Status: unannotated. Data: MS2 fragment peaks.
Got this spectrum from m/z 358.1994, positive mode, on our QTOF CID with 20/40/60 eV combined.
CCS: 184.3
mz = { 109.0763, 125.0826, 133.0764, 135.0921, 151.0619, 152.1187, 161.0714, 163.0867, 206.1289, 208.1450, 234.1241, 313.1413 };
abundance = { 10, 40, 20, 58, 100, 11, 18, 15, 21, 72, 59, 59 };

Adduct [M+H]+ -> M = 358.1994 - 1.0073 = 357.1921 Da
43 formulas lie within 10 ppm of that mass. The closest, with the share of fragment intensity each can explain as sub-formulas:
C14H24FN7O3 -1.0 ppm, 100%
C17H23N7O2 +2.2 ppm, 100%
C15H28N5O3P -2.4 ppm, 100%
Equal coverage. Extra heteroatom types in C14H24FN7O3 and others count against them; C17H23N7O2 stands (+2.2 ppm, RDBE 10).
Explaining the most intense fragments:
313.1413 C15H17N6O2+, loss of dimethylamine or ethylamine (C2H7N)
234.1241 C12H16N3O2+, loss of C5H8N4
208.1450 C11H18N3O+, loss of C6H6N4O
151.0619 C6H7N4O+, loss of C11H17N3O
135.0921 C8H11N2+, loss of C9H13N5O2
Here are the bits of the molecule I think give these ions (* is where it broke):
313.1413 *C(=O)CC(C(=O)Nc1nncn1C1CC1)C(*)c1cnn(C)c1C
234.1241 *C(=O)C1CC(=O)N(CC)C1c1cnn(C)c1C
208.1450 *C1CC(=O)N(CC)C1c1cnn(C)c1C
151.0619 *C(=O)Nc1nncn1C1CC1
Compound: CCN1C(=O)CC(C(=O)Nc2nncn2C2CC2)C1c1cnn(C)c1C; Formula: C17H23N7O2
